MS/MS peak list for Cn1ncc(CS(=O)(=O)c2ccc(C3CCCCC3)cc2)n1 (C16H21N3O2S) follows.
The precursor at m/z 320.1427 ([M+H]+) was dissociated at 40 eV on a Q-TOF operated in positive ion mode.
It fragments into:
5-30%: [207.0846 [C12H15OS+], 139.0218 [C7H7OS+], 97.0110 [C5H5S+], 69.0455]
30-100%: [96.0559 [C4H6N3+], 125.0060 [C6H5OS+]]
